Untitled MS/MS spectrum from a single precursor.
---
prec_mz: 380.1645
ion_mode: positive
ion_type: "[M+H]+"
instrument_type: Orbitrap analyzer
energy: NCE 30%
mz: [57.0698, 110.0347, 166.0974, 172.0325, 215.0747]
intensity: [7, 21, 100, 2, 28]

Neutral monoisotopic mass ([M+H]+): 380.1645 - 1.0073 = 379.1572 Da
43 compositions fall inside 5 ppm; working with C18H23ClFN5O (-0.8 ppm; RDBE 9).
Breaking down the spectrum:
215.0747 C10H13ClFN2+, loss of C8H11N3O
166.0974 C8H12N3O+, loss of C10H12ClFN2
110.0347 C4H4N3O+, loss of C14H20ClFN2
57.0698 C4H9+, loss of C14H15ClFN5O; butyl cation
Structure: CC(C)Cn1cc(NC(=O)N2CCN(c3ccc(F)cc3Cl)CC2)cn1 (C18H23ClFN5O).
